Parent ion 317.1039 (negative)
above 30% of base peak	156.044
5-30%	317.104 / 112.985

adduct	[M-H]-
candidate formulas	C11H24Cl2N2O4 (-0.4 ppm), C14H19FO7 (-1.0 ppm), C18H14N4O2 (-1.6 ppm), C11H20F2O8 (-4.6 ppm), C8H23N4O5PS (-4.7 ppm); 32 CHNOPSFCl formulas within 5 ppm
formula	C18H14N4O2
fragments	156.044 C8H4N4-
smiles	c1ccc2c(c1)OCCC2c1nc(-c2ccc3nc[nH]c3c2)no1
instrument	Orbitrap ID-X
collision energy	NCE 30%
